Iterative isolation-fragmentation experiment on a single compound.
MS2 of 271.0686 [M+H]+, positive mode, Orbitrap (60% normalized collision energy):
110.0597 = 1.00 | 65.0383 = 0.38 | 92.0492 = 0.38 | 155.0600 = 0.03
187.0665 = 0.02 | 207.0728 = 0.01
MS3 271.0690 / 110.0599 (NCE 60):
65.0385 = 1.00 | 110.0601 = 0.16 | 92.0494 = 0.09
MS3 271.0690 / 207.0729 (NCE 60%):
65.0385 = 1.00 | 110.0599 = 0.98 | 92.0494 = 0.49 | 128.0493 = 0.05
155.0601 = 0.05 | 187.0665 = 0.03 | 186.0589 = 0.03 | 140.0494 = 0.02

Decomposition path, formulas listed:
C12H10F3N2O2+, minus CHFO2 gives C11H9F2N2+
Chemical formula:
C12H9F3N2O2
Which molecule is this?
1-(pyridin-2-ylmethyl)-4-(trifluoromethyl)-1H-pyrrole-3-carboxylic acid
Putative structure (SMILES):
O=C(O)c1cn(Cc2ccccn2)cc1C(F)(F)F
